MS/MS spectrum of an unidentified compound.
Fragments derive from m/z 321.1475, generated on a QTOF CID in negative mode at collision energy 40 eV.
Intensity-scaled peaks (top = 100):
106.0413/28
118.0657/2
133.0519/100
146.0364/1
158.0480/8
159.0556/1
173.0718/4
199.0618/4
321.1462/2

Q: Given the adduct [M-H]-, what is the neutral mass? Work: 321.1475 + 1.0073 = 322.1548 Da.
Taking C17H18N6O from the 39 candidates at 10 ppm (+1.8 ppm error, RDBE 12).
My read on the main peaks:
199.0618 C10H7N4O-, loss of C7H10N2
173.0718 C10H9N2O-, loss of C7H8N4
133.0519 C6H5N4-, loss of C11H12N2O
106.0413 C5H4N3-, loss of C12H13N3O
Structural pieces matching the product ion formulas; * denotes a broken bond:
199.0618 *C(=O)CC(*)CNc1nc(C)cc(C#N)n1
173.0718 *C1CC(=O)N(C)C1c1ccncc1
133.0519 *Nc1nc(C)cc(C#N)n1
106.0413 *Nc1nc(*)cc(C)n1
All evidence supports C17H18N6O with the connectivity Cc1cc(C#N)nc(NCC2CC(=O)N(C)C2c2ccncc2)n1.
